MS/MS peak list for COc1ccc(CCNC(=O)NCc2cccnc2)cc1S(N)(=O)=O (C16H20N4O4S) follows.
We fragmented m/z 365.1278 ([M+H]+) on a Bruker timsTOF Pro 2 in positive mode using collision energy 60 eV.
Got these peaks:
strong (>30%): 92.050 [C6H6N+] 93.058 [C6H7N+] 135.056 [C7H7N2O+]
medium (5-30%): 77.039 [C6H5+] 80.050 [C5H6N+] 91.055 [C7H7+] 103.055 [C8H7+] 107.061 [C6H7N2+] 180.082 197.084 213.103 239.082
Collision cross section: 177.5
